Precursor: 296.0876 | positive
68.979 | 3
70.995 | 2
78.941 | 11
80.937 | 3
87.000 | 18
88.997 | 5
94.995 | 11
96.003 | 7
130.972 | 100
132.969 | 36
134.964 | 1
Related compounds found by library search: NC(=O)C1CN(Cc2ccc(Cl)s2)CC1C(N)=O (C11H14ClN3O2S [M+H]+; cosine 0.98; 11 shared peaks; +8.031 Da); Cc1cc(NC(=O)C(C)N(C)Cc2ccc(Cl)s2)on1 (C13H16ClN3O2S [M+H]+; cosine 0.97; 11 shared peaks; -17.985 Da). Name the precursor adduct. [M+H-H2O]+. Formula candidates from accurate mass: C15H20ClNO2S (+1.8 ppm), C6H16F4N5O3P (-5.8 ppm), C14H9F2N7 (+6.8 ppm); 56 CHNOPSFCl formulas within 10 ppm. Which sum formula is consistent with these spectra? C15H20ClNO2S. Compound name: N-[(5-chlorothiophen-2-yl)methyl]-2-{3-hydroxyspiro[3.3]heptan-1-yl}-N-methylacetamide. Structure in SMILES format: CN(Cc1ccc(Cl)s1)C(=O)CC1CC(O)C12CCC2. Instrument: Bruker timsTOF Pro 2. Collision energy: 60 eV. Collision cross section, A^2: 167.2.
